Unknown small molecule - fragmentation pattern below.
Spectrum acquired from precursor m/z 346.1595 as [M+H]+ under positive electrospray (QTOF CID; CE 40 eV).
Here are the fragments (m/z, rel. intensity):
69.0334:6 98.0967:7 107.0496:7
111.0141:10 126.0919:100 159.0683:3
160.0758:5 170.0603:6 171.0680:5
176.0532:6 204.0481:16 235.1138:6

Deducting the [M+H]+ adduct from the precursor gives 346.1595 - 1.0073 = 345.1522 Da.
Searched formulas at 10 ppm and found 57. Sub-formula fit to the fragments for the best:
C15H24FN3O3S -0.1 ppm, 88%
C9H25FN7O2PS +2.9 ppm, 93%
C18H23N3O2S +3.3 ppm, 100%
C10H19N9O5 +3.8 ppm, 88%
Taking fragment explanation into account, C18H23N3O2S ranks highest (+3.3 ppm; RDBE 9).
Observed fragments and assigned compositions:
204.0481 C11H10NOS+, loss of C7H14N2O
176.0532 C10H10NS+, loss of C8H14N2O2
126.0919 C7H12NO+, loss of C11H12N2OS
111.0141 C5H5NS+, loss of C13H19N2O2
107.0496 C7H7O+, loss of C11H17N3OS
98.0967 C6H12N+, loss of C12H12N2O2S
69.0334 C4H5O+, loss of C14H19N3OS
Fragments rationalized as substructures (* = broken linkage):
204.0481 *Cc1csc(COc2ccccc2)n1
126.0919 *C(C)CN1CCCC1=O
111.0141 *Cc1csc(C*)n1
107.0496 *COc1ccccc1
Answer: C18H23N3O2S, CC(CN1CCCC1=O)NCc1csc(COc2ccccc2)n1
